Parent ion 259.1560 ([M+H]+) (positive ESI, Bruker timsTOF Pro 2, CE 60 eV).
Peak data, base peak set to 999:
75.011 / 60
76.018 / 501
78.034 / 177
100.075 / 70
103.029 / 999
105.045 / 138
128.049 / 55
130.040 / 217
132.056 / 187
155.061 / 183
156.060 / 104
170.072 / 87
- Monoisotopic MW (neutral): 258.1481
- Major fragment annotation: 155.061 C10H7N2+; 132.056 C7H6N3+; 130.040 C7H4N3+; 103.029 C6H3N2+; 76.018 C5H2N+
- Based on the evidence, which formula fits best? C14H18N4O
- Identify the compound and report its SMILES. c1(N2CCC(N3CCOCC3)C2)cnccc1C#N
